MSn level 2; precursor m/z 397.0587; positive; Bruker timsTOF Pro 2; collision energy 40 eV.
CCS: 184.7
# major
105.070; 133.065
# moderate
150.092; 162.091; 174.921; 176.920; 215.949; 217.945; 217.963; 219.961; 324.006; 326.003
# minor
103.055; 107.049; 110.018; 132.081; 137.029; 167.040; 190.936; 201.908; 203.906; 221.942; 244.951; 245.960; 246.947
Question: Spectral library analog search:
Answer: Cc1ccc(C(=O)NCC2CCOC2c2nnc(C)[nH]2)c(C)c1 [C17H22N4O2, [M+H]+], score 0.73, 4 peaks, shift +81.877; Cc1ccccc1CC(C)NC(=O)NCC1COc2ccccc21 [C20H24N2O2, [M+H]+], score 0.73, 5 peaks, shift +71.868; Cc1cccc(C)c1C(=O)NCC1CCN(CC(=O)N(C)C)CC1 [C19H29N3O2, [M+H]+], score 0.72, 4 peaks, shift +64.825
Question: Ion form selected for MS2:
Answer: [M+H]+
Question: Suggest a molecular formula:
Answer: C17H21BrN2O2S
Question: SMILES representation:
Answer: Cc1ccc(OCCNC(=O)C(c2cc(Br)cs2)N(C)C)cc1
